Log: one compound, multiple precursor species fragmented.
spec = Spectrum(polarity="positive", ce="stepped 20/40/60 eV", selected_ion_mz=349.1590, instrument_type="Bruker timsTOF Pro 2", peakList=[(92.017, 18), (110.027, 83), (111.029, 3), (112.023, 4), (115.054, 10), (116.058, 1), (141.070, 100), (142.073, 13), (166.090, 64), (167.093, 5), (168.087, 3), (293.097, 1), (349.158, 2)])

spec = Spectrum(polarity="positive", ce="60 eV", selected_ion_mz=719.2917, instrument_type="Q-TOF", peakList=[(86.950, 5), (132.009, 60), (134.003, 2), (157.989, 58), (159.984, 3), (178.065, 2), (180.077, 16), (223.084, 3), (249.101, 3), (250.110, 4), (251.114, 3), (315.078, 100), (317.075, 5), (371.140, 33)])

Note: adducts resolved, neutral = 348.1517 from 349.1590 as [M+H]+, 348.1512 from 719.2917 as [2M+Na]+.
{"formula": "C18H24N2O3S", "fragments": "from the [M+H]+ precursor, 166.090 C6H16NO2S+; 141.070 C11H9+; 110.027 C2H8NO2S+; 92.017 C2H6NOS+", "smiles": "CC(C)(C)S(=O)(=O)CCNC(=O)NCc1ccc2ccccc2c1"}
